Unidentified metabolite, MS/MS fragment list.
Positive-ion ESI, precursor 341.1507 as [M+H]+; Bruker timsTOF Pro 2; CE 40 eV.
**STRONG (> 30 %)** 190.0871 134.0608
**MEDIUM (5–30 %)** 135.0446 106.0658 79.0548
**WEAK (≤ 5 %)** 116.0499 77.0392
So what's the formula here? C19H20N2O4
2D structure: NC(=O)c1cccc(COC(=O)c2cc3c([nH]c2=O)CCCCC3)c1
